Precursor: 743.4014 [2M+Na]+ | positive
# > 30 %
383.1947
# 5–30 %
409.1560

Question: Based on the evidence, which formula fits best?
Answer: C20H28N2O4
Question: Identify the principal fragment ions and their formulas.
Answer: 383.1947 C20H28N2NaO4+
Question: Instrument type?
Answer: Bruker timsTOF Pro 2
Question: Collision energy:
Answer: 20 eV
Question: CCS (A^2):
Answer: 268.9
